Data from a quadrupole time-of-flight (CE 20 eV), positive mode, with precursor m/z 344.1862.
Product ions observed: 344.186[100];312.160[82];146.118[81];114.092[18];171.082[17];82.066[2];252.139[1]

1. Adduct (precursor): [M+H]+
2. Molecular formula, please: C20H25NO4
3. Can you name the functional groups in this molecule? amide; methoxy; benzene ring; pyrrolidine
4. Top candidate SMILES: COCC1CC(OC)CN1C(=O)Cc1cccc2ccc(OC)cc12
5. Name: 1-[(2S,4S)-4-methoxy-2-(methoxymethyl)pyrrolidin-1-yl]-2-(7-methoxynaphthalen-1-yl)ethan-1-one
